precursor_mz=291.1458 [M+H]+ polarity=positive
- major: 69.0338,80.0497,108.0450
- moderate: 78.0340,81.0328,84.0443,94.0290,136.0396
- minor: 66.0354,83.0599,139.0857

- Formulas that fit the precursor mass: C14H18N4O3 (+2.2 ppm), C8H20F2N4O5 (-5.7 ppm), C8H19N8O2P (+5.7 ppm), C14H21ClF2N2 (+8.2 ppm); 18 CHNOPSFCl formulas within 10 ppm
- So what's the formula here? C14H18N4O3
- Major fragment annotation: 136.0396 C7H6NO2+; 108.0450 C6H6NO+; 94.0290 C5H4NO+; 84.0443 C4H6NO+; 80.0497 C5H6N+; 78.0340 C5H4N+; 69.0338 C4H5O+
- Which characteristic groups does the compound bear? amide
- Which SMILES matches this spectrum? CCc1nc(C(C)(C)NC(=O)c2ncoc2C2CC2)no1
- Which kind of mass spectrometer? Bruker timsTOF Pro 2
- Which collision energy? 60 eV
- CCS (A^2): 167.6
